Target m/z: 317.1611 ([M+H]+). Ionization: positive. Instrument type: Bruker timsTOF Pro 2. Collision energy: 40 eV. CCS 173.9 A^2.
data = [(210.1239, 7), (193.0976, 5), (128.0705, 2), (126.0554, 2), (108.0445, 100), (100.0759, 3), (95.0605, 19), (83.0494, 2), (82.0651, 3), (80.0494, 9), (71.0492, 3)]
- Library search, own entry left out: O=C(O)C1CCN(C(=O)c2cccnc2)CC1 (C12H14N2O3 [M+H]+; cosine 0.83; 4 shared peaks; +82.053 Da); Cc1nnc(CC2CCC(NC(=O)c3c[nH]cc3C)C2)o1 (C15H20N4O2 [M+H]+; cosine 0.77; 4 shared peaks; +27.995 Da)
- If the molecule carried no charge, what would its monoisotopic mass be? 316.1535
- Candidate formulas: C16H20N4O3 (+0.9 ppm), C12H25FO8 (+1.5 ppm), C9H17FN10O2 (+5.8 ppm), C12H26ClFN2O4 (-8.5 ppm); 37 CHNOPSFCl formulas within 10 ppm
- Predicted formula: C16H20N4O3
- Exercise: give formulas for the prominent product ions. 210.1239 C10H16N3O2+; 193.0976 C10H13N2O2+; 108.0445 C6H6NO+; 100.0759 C5H10NO+; 95.0605 C5H7N2+; 80.0494 C5H6N+; 71.0492 C4H7O+
- Putative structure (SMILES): C1COC(c2nc(C3CC3)no2)C1CNC(=O)c1[nH]ccc1C
- What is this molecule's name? N-{[(2S,3S)-2-(3-cyclopropyl-1,2,4-oxadiazol-5-yl)oxolan-3-yl]methyl}-3-methyl-1H-pyrrole-2-carboxamide
